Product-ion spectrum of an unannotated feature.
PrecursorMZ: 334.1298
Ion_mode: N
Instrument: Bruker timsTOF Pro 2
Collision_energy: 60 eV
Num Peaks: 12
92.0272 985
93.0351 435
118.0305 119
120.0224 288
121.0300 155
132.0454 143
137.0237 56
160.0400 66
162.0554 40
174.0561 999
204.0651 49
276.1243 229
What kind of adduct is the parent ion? [M-H]-. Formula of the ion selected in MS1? C17H20NO6-. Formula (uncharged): C17H21NO6. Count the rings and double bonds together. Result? 8. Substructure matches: carboxylic acid, amide, benzene ring, morpholine. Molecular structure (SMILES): O=C(O)COc1ccc(C(=O)N2CCOCC2C2CCCO2)cc1.
